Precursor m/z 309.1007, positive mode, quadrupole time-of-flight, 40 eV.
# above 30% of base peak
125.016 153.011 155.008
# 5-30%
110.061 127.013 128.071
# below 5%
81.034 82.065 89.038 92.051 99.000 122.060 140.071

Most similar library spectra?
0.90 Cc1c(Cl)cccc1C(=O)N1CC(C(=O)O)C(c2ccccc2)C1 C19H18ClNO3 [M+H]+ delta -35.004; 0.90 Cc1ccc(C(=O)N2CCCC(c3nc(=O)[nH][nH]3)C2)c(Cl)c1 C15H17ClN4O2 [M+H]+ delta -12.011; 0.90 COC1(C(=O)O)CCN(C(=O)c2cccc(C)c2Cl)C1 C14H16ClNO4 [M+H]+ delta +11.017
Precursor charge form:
[M+H]+
Candidate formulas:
C9H20F3N2O2PS (-0.3 ppm), C15H17ClN2O3 (+2.1 ppm), C13H16N4O3S (-2.9 ppm), C8H19F2N2O6P (-4.7 ppm), C9H12N10OS (+5.8 ppm); 55 CHNOPSFCl formulas within 10 ppm
Which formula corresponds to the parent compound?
C15H17ClN2O3
Peak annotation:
153.011 C8H6ClO+; 128.071 C6H10NO2+; 125.016 C7H6Cl+; 110.061 C6H8NO+; 89.038 C7H5+
In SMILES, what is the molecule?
Cc1ccc(C(=O)N2CC3(CC(O)CNC3=O)C2)cc1Cl
